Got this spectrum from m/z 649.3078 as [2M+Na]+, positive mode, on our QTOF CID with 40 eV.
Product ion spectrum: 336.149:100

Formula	C18H20FN3O
